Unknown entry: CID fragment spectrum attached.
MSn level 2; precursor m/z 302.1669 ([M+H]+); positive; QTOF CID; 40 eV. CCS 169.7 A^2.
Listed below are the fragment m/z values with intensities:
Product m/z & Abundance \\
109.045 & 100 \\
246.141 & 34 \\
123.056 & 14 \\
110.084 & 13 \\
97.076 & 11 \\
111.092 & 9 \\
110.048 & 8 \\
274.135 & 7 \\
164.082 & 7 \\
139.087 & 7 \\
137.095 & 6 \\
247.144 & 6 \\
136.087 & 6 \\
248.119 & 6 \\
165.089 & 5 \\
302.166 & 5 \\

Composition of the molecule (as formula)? C17H20FN3O
Proposed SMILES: Cc1cc(C(=O)N(Cc2ccccc2F)C2CCC2)n(C)n1
